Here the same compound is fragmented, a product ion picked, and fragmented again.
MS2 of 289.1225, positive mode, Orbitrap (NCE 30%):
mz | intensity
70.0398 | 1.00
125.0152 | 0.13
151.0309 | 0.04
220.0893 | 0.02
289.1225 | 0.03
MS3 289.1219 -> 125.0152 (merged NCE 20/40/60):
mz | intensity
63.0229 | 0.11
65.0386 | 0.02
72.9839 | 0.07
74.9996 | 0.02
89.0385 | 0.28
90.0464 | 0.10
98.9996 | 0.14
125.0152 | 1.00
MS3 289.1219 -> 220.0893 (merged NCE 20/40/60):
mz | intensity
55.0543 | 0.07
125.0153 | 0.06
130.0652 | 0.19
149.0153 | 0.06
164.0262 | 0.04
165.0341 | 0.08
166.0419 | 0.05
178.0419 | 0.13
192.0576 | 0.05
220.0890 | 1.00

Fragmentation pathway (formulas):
C15H18ClN4+ -(C2H3N3)-> C13H15ClN+
ADDUCT: [M+H]+
FORMULA: C15H17ClN4
CLASS: Benzenoids > Benzene and substituted derivatives > Halobenzenes
NAME: Myclobutanil
SMILES: CCCCC(C#N)(Cn1cncn1)c1ccc(Cl)cc1
